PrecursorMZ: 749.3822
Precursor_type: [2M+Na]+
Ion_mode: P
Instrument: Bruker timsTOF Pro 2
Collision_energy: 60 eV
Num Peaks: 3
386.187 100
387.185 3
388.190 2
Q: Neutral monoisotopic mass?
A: 363.1980
Q: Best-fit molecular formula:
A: C19H29N3O2S
Q: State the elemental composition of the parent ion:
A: C38H58N6NaO4S2+
